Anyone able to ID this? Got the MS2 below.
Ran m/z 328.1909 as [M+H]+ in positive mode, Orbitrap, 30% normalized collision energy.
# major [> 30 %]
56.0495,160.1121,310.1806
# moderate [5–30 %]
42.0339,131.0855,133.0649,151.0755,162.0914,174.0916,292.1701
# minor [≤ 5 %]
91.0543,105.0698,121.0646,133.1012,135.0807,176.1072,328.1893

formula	C20H25NO3
smiles	c1cc(C(O)C(C)N2CCC(O)(c3ccccc3)CC2)ccc1O
name	Traxoprodil
